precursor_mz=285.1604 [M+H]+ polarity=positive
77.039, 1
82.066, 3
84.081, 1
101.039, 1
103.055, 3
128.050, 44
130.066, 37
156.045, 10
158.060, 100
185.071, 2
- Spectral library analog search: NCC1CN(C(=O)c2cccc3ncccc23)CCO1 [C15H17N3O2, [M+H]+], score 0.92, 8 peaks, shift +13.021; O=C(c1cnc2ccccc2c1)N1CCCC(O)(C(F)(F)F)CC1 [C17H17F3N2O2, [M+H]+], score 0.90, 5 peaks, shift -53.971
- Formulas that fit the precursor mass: C9H22ClFN6O (+1.3 ppm), C17H20N2O2 (+2.3 ppm), C12H21ClN6 (+5.3 ppm); 23 CHNOPSFCl formulas within 10 ppm
- Molecular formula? C17H20N2O2
- What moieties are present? amide, benzene ring, pyridine, pyrrolidine
- Compound: 3-[3-(ethoxymethyl)pyrrolidine-1-carbonyl]quinoline
- Structure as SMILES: c12ccccc1ncc(C(=O)N1CCC(COCC)C1)c2
- Instrument: Bruker timsTOF Pro 2
- Energy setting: 40 eV
- CCS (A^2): 172.0
